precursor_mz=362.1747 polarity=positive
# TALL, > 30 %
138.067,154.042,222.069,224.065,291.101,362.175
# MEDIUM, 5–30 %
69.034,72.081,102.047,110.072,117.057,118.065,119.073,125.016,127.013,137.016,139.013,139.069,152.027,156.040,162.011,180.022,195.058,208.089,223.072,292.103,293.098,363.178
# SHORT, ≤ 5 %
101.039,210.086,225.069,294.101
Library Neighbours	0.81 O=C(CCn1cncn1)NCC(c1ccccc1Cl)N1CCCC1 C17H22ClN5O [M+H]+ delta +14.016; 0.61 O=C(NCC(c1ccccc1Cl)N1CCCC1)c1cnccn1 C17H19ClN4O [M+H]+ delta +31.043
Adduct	[M+H]+
Neutral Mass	361.1669
Candidate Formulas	C18H24ClN5O (+1.3 ppm), C11H26F2N5O4P (-4.5 ppm), C15H28ClN5OS (-8.0 ppm); 61 CHNOPSFCl formulas within 10 ppm
Formula	C18H24ClN5O
Neutral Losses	C4H9N (pyrrolidine) to 291.101
Diagnostic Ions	125.016 = chlorobenzyl
Smiles	O=C(CCCn1cncn1)NCC(c1ccccc1Cl)N1CCCC1
Instrument	Bruker timsTOF Pro 2
Collision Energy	20/40/60 eV combined
Ccs	179.8
